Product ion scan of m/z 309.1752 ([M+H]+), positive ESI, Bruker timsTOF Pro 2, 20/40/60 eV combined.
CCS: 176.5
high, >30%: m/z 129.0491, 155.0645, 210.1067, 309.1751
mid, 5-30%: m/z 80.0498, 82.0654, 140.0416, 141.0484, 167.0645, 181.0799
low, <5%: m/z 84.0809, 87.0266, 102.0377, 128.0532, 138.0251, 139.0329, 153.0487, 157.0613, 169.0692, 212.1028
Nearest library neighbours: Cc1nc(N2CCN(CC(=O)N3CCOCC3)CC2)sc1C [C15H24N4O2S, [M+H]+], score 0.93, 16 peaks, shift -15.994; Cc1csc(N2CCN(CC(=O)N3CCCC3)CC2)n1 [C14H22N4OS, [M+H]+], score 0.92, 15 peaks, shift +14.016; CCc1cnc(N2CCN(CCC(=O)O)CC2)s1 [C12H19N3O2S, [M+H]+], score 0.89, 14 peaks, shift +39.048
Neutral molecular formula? C15H24N4OS
Fragment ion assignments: 210.1067 C10H16N3S+, 155.0645 C7H11N2S+, 129.0491 C5H9N2S+
In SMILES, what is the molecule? CCc1cnc(N2CCN(CC(=O)N3CCCC3)CC2)s1
Compound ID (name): 2-[4-(5-ethyl-1,3-thiazol-2-yl)piperazin-1-yl]-1-(pyrrolidin-1-yl)ethan-1-one
